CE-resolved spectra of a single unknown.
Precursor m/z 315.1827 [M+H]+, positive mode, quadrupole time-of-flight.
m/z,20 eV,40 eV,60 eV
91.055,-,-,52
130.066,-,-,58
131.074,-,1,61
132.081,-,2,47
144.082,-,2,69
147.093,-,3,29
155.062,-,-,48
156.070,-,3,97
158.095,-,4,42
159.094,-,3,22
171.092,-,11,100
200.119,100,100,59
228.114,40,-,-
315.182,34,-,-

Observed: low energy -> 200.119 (C12H14N3+) base peak; high energy -> 171.092 (C11H11N2+) base peak.
- Exercise: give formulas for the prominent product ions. 228.114 C13H14N3O+; 200.119 C12H14N3+; 171.092 C11H11N2+; 159.094 C10H11N2+; 156.070 C10H8N2+; 155.062 C10H7N2+; 91.055 C7H7+
- Which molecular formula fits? C17H22N4O2
- Canonical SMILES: Cc1ccc(-n2nc(NCC(=O)N3CCOCC3)cc2C)cc1
